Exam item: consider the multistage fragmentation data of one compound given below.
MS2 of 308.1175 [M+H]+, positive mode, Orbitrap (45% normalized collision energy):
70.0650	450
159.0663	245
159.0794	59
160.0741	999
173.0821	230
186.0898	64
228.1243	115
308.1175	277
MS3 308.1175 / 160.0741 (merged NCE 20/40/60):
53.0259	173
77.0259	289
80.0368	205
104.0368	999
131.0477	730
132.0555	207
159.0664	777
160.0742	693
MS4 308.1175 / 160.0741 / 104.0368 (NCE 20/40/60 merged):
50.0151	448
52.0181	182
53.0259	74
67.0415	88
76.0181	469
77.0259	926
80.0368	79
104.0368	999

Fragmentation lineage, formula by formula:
C13H18N5O2S+, minus C5H10NO2S gives C8H8N4+, minus C2H4N2 gives C6H4N2+
formula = C13H17N5O2S
smiles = CN(C1CCN(c2ncnc3ncccc23)C1)S(C)(=O)=O
